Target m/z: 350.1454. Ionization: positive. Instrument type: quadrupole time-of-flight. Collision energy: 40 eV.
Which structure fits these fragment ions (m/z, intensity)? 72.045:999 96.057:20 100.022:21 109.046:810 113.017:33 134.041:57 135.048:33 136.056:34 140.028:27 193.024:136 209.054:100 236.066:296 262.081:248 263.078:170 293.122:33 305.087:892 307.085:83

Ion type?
[M+H]+
Molecular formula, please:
C16H20FN5OS
Q: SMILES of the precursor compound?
CN(C)C(=O)N1CCN(c2nnc(Cc3ccc(F)cc3)s2)CC1
